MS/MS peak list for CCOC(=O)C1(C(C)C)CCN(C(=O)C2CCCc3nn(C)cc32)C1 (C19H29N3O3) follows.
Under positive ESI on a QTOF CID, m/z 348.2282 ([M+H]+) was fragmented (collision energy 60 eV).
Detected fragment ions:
67.0547:2 77.0385:8 80.0496:3 83.0854:2 91.0544:2 93.0453:3 93.0577:5 94.0654:21 95.0606:5 106.0655:3 107.0608:3 108.0689:5 108.0812:9 112.1126:4 118.0653:3 119.0612:4 120.0687:8 121.0759:7 133.0766:3 135.0923:100
CCS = 189.2
